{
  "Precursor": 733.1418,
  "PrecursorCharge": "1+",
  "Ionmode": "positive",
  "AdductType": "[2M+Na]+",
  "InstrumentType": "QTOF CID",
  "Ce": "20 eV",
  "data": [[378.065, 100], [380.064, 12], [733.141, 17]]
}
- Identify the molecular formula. C15H18ClN3O3S
- Rings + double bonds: 8
